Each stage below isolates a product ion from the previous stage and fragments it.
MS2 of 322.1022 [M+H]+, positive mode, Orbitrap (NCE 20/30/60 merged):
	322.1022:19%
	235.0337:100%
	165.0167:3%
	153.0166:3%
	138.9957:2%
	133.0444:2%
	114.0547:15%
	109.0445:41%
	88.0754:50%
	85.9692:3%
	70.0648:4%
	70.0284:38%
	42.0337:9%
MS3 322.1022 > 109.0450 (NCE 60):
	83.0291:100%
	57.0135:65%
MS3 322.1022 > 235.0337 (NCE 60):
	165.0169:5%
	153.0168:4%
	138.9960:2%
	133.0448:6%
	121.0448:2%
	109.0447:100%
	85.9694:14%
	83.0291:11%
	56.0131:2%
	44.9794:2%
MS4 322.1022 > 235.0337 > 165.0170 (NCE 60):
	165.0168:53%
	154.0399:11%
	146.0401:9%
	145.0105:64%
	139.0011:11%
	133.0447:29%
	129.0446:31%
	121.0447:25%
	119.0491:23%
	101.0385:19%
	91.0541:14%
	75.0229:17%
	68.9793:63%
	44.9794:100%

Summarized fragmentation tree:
C15H17FN3O2S+ -(C8H11N3O2S)-> C7H6F+
C15H17FN3O2S+ -(C4H9NO)-> C11H8FN2OS+
{"formula": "C15H16FN3O2S", "smiles": "c1ccc(Cc2cnc(NC(=O)N3CCOCC3)s2)cc1F"}
